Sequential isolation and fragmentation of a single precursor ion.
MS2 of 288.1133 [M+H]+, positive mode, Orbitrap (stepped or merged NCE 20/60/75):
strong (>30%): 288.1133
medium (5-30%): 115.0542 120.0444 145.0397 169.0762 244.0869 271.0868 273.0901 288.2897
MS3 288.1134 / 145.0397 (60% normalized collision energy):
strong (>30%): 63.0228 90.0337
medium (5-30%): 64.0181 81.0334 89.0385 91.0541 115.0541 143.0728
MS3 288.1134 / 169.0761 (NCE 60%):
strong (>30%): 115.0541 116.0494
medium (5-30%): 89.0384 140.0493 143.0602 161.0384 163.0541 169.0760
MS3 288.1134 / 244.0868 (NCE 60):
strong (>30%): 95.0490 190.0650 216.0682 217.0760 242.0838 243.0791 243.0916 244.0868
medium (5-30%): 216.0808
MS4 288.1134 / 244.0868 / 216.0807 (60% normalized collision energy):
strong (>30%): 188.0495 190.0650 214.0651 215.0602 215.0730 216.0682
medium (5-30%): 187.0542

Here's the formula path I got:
C18H14N3O+, minus C10H9N gives C8H5N2O+
C18H14N3O+, minus C2H4O gives C16H10N3+, minus N2 gives C16H10N+
Molecular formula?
C18H13N3O
Predicted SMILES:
O=c1c2ccccc2nc2n1CCc1c-2[nH]c2ccccc12
Which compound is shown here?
Rutaecarpine
Detected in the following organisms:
Tetradium ruticarpum, Zanthoxylum integrifoliolum and others
